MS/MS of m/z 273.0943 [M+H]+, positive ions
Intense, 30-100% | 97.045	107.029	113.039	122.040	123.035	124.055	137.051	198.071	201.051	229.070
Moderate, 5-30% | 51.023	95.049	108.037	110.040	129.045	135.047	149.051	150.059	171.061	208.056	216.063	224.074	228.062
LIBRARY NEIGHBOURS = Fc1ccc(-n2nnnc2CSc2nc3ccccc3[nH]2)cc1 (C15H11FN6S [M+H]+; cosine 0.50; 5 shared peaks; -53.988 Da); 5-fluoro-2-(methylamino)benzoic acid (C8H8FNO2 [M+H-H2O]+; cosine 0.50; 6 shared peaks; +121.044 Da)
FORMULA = C14H10F2N4
FRAGMENTS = 97.045 C6H6F+
GROUPS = benzene ring; aryl fluoride
SMILES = Nc1c(-c2ccc(F)cc2)nnn1-c1ccccc1F
INSTRUMENT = Orbitrap ID-X
COLLISION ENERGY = NCE 60%
